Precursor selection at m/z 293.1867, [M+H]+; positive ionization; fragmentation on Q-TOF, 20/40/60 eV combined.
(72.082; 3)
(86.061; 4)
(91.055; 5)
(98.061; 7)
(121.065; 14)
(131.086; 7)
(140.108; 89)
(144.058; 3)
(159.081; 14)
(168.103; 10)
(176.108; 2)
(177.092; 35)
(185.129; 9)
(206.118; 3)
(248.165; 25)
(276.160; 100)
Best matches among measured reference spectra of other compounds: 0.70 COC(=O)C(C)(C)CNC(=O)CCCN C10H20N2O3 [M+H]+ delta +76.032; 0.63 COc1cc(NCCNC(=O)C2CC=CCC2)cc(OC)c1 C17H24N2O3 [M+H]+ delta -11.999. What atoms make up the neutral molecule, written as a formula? C16H24N2O3. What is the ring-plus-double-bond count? 6. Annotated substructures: amide, benzene ring. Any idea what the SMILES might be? Cc1ccccc1OCCCC(=O)NCC(C)(C)C(N)=O.
